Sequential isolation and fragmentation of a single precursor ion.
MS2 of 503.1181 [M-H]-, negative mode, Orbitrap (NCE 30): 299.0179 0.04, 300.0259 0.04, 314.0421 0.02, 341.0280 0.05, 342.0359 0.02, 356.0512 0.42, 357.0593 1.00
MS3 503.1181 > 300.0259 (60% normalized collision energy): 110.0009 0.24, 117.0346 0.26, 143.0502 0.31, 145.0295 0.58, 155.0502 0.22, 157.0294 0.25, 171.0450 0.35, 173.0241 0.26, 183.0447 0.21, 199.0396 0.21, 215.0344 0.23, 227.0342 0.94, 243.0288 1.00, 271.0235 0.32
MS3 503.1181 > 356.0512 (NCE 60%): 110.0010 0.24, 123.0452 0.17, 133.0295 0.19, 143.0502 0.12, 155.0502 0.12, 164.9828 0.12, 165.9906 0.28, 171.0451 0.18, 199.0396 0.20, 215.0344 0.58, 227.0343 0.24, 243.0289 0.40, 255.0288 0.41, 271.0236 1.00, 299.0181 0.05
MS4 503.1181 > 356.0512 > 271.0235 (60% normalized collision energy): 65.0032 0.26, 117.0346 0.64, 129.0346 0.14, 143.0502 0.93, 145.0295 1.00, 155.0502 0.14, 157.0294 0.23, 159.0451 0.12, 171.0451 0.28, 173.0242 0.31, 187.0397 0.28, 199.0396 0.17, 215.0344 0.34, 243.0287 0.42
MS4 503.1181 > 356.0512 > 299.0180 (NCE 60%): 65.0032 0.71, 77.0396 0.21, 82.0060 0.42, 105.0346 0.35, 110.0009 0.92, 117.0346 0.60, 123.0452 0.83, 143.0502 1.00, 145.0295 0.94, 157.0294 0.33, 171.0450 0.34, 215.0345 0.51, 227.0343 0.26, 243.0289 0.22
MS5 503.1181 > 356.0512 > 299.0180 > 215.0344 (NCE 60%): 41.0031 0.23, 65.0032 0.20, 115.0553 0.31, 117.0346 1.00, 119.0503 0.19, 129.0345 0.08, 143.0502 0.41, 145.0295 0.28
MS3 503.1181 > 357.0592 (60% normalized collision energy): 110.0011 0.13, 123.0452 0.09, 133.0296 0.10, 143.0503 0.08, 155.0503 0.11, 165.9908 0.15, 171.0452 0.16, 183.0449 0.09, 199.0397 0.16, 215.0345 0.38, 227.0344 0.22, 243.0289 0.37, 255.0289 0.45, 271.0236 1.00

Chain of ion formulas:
C24H23O12- -(C9H15O5)-> C15H8O7-
C24H23O12- -(C6H11O4)-> C18H12O8- -(C4H5O2)-> C14H7O6-
C24H23O12- -(C6H11O4)-> C18H12O8- -(C3H5O)-> C15H7O7- -(C3O3)-> C12H7O4-
C24H23O12- -(C6H10O4)-> C18H13O8-
Which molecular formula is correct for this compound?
C24H24O12
Best-matching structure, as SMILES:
COc1cc(O)c2c(=O)c(OC3OC(C)C(O)C(O)C3O)c(-c3ccc(O)cc3)oc2c1OC(C)=O
